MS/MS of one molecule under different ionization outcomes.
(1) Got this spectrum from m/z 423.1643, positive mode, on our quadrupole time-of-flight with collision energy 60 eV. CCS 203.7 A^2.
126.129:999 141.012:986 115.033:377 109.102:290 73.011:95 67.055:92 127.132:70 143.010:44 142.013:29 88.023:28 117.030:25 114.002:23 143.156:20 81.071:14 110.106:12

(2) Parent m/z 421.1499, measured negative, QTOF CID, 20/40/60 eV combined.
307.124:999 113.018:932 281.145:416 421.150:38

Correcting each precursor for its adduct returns 422.1570 from 423.1643 as [M+H]+, 422.1572 from 421.1499 as [M-H]-.
Formula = C18H26N6O2S2
Fragments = from the [M+H]+ precursor, 141.012 C5H5N2OS+; 126.129 C8H16N+; 115.033 C4H7N2S+; 109.102 C8H13+; 67.055 C5H7+
Smiles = c1nc(NC(=O)NCC2CCCC(CNC(=O)Nc3ncc(C)s3)C2)sc1C
